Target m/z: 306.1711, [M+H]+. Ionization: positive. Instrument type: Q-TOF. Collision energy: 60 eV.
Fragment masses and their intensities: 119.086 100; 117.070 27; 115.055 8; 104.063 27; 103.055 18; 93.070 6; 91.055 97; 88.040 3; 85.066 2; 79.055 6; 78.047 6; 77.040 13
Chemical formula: C17H23NO4. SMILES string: CCc1ccc(CC(=O)N(CC(=O)O)C2CCOCC2)cc1.
